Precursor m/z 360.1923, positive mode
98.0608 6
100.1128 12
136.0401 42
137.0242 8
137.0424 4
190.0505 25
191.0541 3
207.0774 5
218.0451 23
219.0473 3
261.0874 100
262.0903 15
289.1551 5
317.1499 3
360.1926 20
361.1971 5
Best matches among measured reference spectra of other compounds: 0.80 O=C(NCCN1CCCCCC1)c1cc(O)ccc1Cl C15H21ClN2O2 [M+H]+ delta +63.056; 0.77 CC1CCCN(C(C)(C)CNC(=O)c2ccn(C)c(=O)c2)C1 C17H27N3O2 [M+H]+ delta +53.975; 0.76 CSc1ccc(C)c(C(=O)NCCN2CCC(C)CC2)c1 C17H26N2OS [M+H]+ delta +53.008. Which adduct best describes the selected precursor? [M+H]+. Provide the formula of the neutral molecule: C19H25N3O4. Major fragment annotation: 261.0874 C13H13N2O4+, 218.0451 C11H8NO4+, 190.0505 C10H8NO3+, 136.0401 C7H6NO2+, 100.1128 C6H14N+. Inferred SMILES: CN1CC(C(=O)Nc2ccc(C(=O)NC3CCCCC3)c(O)c2)CC1=O. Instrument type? Bruker timsTOF Pro 2. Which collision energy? stepped 20/40/60 eV. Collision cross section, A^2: 199.6.
